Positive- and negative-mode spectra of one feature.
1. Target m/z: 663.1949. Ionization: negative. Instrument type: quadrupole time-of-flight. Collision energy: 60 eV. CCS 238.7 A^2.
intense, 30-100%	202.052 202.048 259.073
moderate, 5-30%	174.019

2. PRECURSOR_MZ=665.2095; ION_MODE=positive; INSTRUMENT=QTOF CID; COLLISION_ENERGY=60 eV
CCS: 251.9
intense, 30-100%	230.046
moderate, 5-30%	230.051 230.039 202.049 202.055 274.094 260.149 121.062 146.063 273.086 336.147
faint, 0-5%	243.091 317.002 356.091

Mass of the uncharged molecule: 332.1011 from 663.1949 as [2M-H]-; 332.1011 from 665.2095 as [2M+H]+.
FORMULA: C16H16N2O6
FRAGMENTS: from the [2M-H]- precursor, 259.073 C13H11N2O4-, 202.052 C11H8NO3-, 174.019 C9H4NO3-
SMILES: N(C)(CCC(=O)O)C(=O)c1ncoc1-c1ccc2c(c1)OCCO2
NAME: 3-{1-[5-(2,3-dihydro-1,4-benzodioxin-6-yl)-1,3-oxazol-4-yl]-N-methylformamido}propanoic acid
